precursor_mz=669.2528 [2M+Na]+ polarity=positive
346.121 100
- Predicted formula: C15H21N3O3S
- Instrument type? Bruker timsTOF Pro 2
- Collision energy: 20/40/60 eV combined
- Collision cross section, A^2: 245.0
